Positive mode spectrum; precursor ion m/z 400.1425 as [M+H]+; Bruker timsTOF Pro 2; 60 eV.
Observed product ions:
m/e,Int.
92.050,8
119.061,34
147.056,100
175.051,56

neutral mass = 399.1350
fragments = 175.051 C9H7N2O2+, 147.056 C8H7N2O+, 119.061 C7H7N2+
formula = C21H22ClN3O3
groups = amide; benzene ring; imidazole; aryl chloride
smiles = Cn1c(=O)[nH]c2ccc(C(=O)NCC3(c4ccccc4Cl)CCOCC3)cc21
